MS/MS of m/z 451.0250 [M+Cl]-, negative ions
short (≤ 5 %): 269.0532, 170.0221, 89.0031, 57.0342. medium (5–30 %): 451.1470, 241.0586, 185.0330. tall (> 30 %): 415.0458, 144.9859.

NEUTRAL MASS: 416.0551
CANDIDATE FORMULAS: C18H13ClF4N2O3 (+1.2 ppm), C11H15F2N4O9P (+2.7 ppm), C18H16ClF3N2O2S (-4.1 ppm); 142 CHNOPSFCl formulas within 5 ppm
FORMULA: C18H13ClF4N2O3
FRAGMENTS: 415.0458 C18H12ClF4N2O3-; 185.0330 C8H4F3N2-; 144.9859 C6H3ClFO-
CLASS: Trifluoromethylbenzenes
GROUPS: amide; alcohol; nitrile; benzene ring; trifluoromethyl; aryl fluoride; aryl chloride
NAME: S-23
SMILES: CC(O)(COc1ccc(Cl)c(F)c1)C(=O)Nc1ccc(C#N)c(C(F)(F)F)c1
INSTRUMENT: Orbitrap ID-X, MSn scans merged into one pseudo-MS2
COLLISION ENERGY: stepped or merged NCE 15/20/40/60
